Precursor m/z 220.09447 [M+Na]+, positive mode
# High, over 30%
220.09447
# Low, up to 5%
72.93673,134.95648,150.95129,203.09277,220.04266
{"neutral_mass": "197.1052", "candidate_formulas": "C10H15NO3 (+0.3 ppm), C8H17F2NS (+1.4 ppm), C5H16ClN5O (+4.6 ppm)", "formula": "C10H15NO3", "precursor_ion": "C10H15NNaO3+", "instrument": "Orbitrap ID-X", "collision_energy": "merged NCE 20/30/60"}
